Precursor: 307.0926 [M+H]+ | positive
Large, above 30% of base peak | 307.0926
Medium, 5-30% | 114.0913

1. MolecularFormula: C12H16F2N2O3S
2. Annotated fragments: 114.0913 C6H12NO+
3. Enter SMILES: O=S(=O)(NCCN1CCOCC1)c1c(F)cccc1F
4. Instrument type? Orbitrap ID-X
5. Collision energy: NCE 20
